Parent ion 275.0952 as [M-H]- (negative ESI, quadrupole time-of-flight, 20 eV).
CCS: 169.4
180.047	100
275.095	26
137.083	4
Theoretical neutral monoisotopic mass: 276.1023. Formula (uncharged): C13H13FN4O2. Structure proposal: CC1c2nncn2CCN1C(=O)c1cccc(F)c1O.
